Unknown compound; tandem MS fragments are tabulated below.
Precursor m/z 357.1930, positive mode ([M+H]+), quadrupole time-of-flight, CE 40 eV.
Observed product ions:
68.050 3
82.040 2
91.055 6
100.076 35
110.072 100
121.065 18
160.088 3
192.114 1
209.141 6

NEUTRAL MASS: 356.1848
PRECURSOR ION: C19H25N4O3+
FRAGMENTS: 121.065 C8H9O+, 110.072 C5H8N3+, 100.076 C5H10NO+
DIAGNOSTIC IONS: 91.055 = benzyl/tropylium
FORMULA: C19H24N4O3
RDBE: 10
GROUPS: amide; methoxy; benzene ring; pyrrolidine
SMILES: COc1ccccc1CC(=O)N1CC(OC)CC1c1nnc2n1CCC2
